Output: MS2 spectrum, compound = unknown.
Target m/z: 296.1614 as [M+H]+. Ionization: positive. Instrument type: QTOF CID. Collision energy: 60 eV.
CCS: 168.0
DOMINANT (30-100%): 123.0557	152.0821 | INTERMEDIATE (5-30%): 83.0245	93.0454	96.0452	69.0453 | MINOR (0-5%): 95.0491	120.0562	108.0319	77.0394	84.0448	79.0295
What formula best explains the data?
C14H21N3O4
Assigned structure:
COc1cc(C)nc(NCC(C(=O)O)C2CCOCC2)n1
What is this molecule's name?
3-[(4-methoxy-6-methylpyrimidin-2-yl)amino]-2-(oxan-4-yl)propanoic acid
